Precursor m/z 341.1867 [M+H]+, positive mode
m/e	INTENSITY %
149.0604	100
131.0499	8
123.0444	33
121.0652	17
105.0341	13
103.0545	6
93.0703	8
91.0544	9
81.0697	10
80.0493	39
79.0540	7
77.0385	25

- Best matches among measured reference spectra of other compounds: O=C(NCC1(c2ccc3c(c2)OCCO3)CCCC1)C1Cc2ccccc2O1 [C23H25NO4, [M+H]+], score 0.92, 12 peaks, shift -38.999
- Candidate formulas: C11H26FN6O3P (+1.8 ppm), C20H24N2O3 (+2.1 ppm), C18H29O4P (-2.7 ppm), C18H21FN6 (-5.1 ppm), C15H22F2N6O (-8.5 ppm); 41 CHNOPSFCl formulas within 10 ppm
- Which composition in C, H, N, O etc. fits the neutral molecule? C20H24N2O3
- Peak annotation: 149.0604 C9H9O2+; 123.0444 C7H7O2+; 121.0652 C8H9O+; 105.0341 C7H5O+; 91.0544 C7H7+; 81.0697 C6H9+; 80.0493 C5H6N+; 77.0385 C6H5+
- Deduced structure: O=C(Cc1ccc[nH]1)NCC1(c2ccc3c(c2)OCCO3)CCCC1
- MS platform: Bruker timsTOF Pro 2
- Which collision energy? 60 eV
- CCS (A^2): 180.6
